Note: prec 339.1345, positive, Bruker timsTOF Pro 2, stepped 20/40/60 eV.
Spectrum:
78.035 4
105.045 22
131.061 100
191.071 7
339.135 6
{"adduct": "[M+H]+", "neutral_mass": "338.1267", "precursor_ion": "C19H19N2O4+", "fragments": "191.071 C11H11O3+; 131.061 C8H7N2+", "formula": "C19H18N2O4", "rdbe": "12", "groups": "ester, methoxy, benzene ring, pyridine, imidazole", "smiles": "c1(OCC=C)ccc(C(=O)OCc2cn3ccccc3n2)cc1OC"}
